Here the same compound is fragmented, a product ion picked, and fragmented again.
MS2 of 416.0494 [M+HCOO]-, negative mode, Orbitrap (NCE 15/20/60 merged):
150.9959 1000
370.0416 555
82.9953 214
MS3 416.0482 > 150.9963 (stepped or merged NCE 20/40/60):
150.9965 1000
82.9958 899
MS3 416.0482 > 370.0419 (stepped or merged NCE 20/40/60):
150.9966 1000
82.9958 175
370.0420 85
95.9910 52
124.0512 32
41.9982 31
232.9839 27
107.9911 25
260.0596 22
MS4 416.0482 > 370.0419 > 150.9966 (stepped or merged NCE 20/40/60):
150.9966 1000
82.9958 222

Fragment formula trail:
C17H14N5O4S2- -(C11H11N3O3S)-> C6H3N2OS-
C17H14N5O4S2- -(CH2O2)-> C16H12N5O2S2- -(C10H9N3OS)-> C6H3N2OS-
Molecular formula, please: C16H13N5O2S2. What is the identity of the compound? 1-METHYL-N-({5-[3-(THIOPHEN-2-YL)-1,2,4-OXADIAZOL-5-YL]THIOPHEN-2-YL}METHYL)-1H-PYRAZOLE-5-CARBOXAMIDE. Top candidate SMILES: Cn1nccc1C(=O)NCc1ccc(-c2nc(-c3cccs3)no2)s1.
